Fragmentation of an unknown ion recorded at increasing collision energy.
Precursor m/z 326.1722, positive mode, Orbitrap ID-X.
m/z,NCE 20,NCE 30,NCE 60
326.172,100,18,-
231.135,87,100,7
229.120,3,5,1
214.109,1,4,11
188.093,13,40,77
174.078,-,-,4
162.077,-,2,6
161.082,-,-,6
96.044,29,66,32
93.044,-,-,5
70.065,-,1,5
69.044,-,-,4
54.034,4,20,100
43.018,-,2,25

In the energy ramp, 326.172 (C16H20N7O+) starts as the base peak and 54.034 (C3H4N+) ends as it.
ADDUCT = [M+H]+
FORMULA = C16H19N7O
SMILES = Cc1oncc1CN1CCN(c2cc(-n3cccn3)ncn2)CC1
